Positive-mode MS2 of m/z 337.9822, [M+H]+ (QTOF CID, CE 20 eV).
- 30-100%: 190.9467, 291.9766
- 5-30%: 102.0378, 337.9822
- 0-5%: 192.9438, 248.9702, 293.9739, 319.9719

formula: C12H10Cl2FNO3S
smiles: O=C(NC1(C(=O)O)CCSC1)c1cc(F)c(Cl)cc1Cl
